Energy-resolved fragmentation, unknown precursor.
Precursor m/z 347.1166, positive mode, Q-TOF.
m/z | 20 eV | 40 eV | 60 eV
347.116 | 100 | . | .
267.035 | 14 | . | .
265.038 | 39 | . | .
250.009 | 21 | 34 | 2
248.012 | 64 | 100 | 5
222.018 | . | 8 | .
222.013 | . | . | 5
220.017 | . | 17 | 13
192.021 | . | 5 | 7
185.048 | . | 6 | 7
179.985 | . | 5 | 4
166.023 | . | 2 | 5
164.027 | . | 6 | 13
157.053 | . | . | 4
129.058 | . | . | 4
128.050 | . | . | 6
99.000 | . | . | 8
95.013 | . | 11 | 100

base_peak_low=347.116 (C18H20ClN2O3+); base_peak_high=95.013 (C5H3O2+)
Adduct: [M+H]+
Fragments: 265.038 C12H10ClN2O3+, 248.012 C12H7ClNO3+, 220.017 C11H7ClNO2+, 164.027 C9H7ClN+, 95.013 C5H3O2+
Formula: C18H19ClN2O3
Smiles: O=C(Nc1ccc(Cl)c(C(=O)NC2CCCCC2)c1)c1ccco1
